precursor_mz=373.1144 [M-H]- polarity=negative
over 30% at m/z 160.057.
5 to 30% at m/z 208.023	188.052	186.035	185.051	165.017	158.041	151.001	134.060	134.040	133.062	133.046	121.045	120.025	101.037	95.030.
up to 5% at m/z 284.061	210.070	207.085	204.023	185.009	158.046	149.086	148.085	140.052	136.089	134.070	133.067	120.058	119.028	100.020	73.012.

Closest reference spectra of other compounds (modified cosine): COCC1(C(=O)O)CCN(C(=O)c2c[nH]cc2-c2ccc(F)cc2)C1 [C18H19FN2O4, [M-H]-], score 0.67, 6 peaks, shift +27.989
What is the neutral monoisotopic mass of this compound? 374.1213
Possible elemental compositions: C20H23ClN2OS (-0.8 ppm), C18H25ClFO3P (+0.8 ppm), C18H19FN4O2S (+1.1 ppm), C13H22F4N4S2 (-1.4 ppm), C16H24FN2O3PS (-3.3 ppm); 119 CHNOPSFCl formulas within 10 ppm
What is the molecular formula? C18H19FN4O2S
MS2 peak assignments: 134.070 C7H8N3-, 133.062 C7H7N3-, 95.030 C6H4F-
How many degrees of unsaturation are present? 11
Best-matching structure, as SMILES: CCc1nn(C)cc1NC(=O)Cn1c(-c2ccc(F)cc2)c(C)sc1=O
MS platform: Bruker timsTOF Pro 2
Which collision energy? 60 eV
Collision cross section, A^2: 192.0
